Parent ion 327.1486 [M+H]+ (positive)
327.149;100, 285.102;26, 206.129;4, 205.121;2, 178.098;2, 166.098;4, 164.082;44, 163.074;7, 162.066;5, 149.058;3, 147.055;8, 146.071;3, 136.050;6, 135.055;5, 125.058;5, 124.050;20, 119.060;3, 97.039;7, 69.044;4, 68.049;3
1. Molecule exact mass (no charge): 326.1413
2. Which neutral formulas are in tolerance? C14H22N4O3S (+0.2 ppm), C15H15FN8 (+2.9 ppm), C16H23ClF4 (-3.4 ppm), C9H17F3N8O2 (-4.1 ppm), C11H20F6N2O2 (-4.8 ppm); 21 CHNOPSFCl formulas within 5 ppm
3. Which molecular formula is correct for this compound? C14H22N4O3S
4. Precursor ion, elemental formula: C14H23N4O3S+
5. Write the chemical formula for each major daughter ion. 285.102 C11H17N4O3S+; 164.082 C8H10N3O+; 124.050 C5H6N3O+
6. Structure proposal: CCCOc1nccnc1N1CCC(NS(=O)(=O)C2CC2)C1
7. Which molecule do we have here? N-[1-(3-PROPOXYPYRAZIN-2-YL)PYRROLIDIN-3-YL]CYCLOPROPANESULFONAMIDE
8. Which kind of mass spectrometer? Orbitrap ID-X
9. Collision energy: merged NCE 20/45/60
